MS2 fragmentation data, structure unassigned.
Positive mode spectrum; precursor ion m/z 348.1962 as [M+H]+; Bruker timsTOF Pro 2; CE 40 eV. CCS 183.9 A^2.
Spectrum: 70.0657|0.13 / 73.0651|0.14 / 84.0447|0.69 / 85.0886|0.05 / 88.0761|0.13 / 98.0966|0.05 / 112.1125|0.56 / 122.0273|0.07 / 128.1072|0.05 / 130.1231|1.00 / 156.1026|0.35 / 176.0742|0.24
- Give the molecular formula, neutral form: C15H29N3O4S
- Functional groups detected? sulfonamide, urea, piperidine, morpholine
- Output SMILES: CCC1CN(C(=O)NCC2CCN(S(C)(=O)=O)CC2)CC(C)O1
- Which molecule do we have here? 2-ethyl-N-[(1-methanesulfonylpiperidin-4-yl)methyl]-6-methylmorpholine-4-carboxamide
